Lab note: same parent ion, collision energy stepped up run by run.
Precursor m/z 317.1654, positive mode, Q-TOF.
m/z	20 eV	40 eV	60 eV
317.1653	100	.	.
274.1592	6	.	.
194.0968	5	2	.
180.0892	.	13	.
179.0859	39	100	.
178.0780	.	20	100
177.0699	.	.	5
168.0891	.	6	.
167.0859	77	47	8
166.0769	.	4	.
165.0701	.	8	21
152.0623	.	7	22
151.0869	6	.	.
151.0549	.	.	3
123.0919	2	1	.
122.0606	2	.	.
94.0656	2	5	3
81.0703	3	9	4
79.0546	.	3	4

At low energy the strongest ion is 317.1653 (C21H21N2O+), but at high energy 178.0780 (C14H10+) outgrows it.
Question: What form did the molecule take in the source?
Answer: [M+H]+
Question: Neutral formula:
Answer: C21H20N2O
Question: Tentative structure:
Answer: N#CC1(C(=O)N2Cc3ccccc3-c3ccccc3C2)CCCC1
